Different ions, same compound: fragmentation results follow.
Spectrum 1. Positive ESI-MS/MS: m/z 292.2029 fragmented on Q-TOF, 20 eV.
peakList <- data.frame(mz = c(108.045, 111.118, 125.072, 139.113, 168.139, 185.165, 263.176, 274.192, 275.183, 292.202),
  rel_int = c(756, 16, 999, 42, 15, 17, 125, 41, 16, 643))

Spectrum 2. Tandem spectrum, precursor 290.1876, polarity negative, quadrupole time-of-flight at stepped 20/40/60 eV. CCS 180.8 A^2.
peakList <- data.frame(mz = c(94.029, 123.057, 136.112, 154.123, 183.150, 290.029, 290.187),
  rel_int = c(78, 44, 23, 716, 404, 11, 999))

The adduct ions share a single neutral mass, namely 291.1956 from 292.2029 as [M+H]+, 291.1949 from 290.1876 as [M-H]-.
- From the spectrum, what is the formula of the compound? C16H25N3O2
- What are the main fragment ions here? from the [M+H]+ precursor, 274.192 C16H24N3O+, 263.176 C15H23N2O2+, 139.113 C9H15O+, 125.072 C6H9N2O+, 108.045 C6H6NO+
- Please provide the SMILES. C1CCCCCC1C(CN)C(=O)NCc1ccc[nH]c1=O
